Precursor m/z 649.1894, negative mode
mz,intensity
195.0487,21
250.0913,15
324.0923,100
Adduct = [2M-H]-
Formula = C15H19NO5S
Precursor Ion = C30H37N2O10S2-
Groups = carboxylic acid; sulfonamide; benzene ring
Smiles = O=C(O)C1(NS(=O)(=O)c2ccc3c(c2)CCCC3)CCOC1
Instrument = Bruker timsTOF Pro 2
Collision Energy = 40 eV
Ccs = 234.7
